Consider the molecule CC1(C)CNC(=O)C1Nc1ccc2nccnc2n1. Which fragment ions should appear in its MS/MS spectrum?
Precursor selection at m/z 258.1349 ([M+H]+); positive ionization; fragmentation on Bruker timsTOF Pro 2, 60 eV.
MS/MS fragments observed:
ABUNDANT: 103.0296 130.0406 [C7H4N3+] 147.0671 [C7H7N4+]
LESS ABUNDANT: 79.0300 132.0559 [C7H6N3+] 146.0586 146.0720 159.0669 [C8H7N4+] 171.0671 [C9H7N4+] 185.0826 [C10H9N4+] 197.0830 [C11H9N4+] 201.1135 [C11H13N4+]
LOW ABUNDANCE: 105.0451 119.0486 120.0563 158.0715 160.0872 169.0642 183.0680 [C10H7N4+]
Ion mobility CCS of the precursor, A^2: 157.8
